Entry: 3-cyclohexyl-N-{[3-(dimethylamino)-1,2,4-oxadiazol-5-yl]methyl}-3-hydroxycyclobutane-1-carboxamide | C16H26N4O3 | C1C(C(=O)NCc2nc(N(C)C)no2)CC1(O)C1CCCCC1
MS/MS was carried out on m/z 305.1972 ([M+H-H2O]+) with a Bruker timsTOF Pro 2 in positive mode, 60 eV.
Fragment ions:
# BIG PEAKS
77.039 [C6H5+]; 79.055 [C6H7+]; 81.071 [C6H9+]; 91.055 [C7H7+]; 93.070 [C7H9+]
# MID-SIZE PEAKS
67.055 [C5H7+]; 71.061; 107.086 [C8H11+]
